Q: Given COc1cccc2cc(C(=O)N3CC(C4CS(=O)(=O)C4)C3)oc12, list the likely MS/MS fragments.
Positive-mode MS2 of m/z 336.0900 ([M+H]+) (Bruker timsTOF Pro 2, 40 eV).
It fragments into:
LARGE: 175.0398 [C10H7O3+] | MEDIUM: 117.0340 [C8H5O+] 119.0495 [C8H7O+] | SMALL: 89.0391 [C7H5+] 147.0445 [C9H7O2+]
